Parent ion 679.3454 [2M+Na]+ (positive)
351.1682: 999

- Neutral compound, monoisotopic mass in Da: 328.1787
- Elemental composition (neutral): C19H24N2O3
- MS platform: Bruker timsTOF Pro 2
- Collision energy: 40 eV
- CCS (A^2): 265.3
